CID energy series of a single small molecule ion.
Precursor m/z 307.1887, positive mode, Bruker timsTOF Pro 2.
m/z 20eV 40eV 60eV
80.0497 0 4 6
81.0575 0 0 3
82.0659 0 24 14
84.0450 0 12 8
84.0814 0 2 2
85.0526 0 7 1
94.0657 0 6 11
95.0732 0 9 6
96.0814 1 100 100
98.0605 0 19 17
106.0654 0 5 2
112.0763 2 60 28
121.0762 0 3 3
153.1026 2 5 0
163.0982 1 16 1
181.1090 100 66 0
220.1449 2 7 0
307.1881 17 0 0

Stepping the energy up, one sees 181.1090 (C8H13N4O+) lose its lead to 96.0814 (C6H10N+).
{"adduct": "[M+H]+", "fragments": "181.1090 C8H13N4O+; 163.0982 C8H11N4+; 112.0763 C6H10NO+; 98.0605 C5H8NO+; 96.0814 C6H10N+; 94.0657 C6H8N+; 84.0450 C4H6NO+; 82.0659 C5H8N+", "formula": "C14H22N6O2", "smiles": "CC(C)(C)c1nc(CN2CCC(O)(Cn3ccnn3)C2)no1"}
